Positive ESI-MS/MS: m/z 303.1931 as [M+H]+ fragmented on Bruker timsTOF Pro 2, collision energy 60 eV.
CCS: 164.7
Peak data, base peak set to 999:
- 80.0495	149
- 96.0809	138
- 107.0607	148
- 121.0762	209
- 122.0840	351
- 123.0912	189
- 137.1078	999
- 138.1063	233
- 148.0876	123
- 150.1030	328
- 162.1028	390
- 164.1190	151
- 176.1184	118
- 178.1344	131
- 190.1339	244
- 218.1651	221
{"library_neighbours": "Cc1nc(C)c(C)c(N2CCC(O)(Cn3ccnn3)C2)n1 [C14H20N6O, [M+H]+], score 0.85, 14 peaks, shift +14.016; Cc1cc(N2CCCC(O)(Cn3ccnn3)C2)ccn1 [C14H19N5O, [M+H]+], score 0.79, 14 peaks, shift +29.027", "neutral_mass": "302.1855", "formula": "C15H22N6O", "fragments": "162.1028 C9H12N3+, 150.1030 C8H12N3+, 122.0840 C7H10N2+", "smiles": "c1cnnn1CC1(O)CCCN(c2nc(C)nc(C)c2C)C1"}
